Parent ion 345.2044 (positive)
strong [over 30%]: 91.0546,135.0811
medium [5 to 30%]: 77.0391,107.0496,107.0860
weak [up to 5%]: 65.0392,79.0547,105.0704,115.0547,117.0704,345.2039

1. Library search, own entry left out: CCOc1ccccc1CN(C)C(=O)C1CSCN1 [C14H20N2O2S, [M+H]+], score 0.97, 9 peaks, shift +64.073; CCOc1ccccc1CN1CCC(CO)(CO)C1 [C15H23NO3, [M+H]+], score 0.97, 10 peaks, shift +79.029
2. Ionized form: [M+H]+
3. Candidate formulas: C16H29ClN4O2 (-2.3 ppm), C17H24N6O2 (+3.0 ppm), C14H28N6O2S (-6.7 ppm); 37 CHNOPSFCl formulas within 10 ppm
4. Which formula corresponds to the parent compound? C17H24N6O2
5. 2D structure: CCOc1ccccc1CN1CCN(C(=O)Cn2cnnn2)C(C)C1
6. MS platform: Bruker timsTOF Pro 2
7. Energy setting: stepped 20/40/60 eV
8. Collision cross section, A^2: 182.9
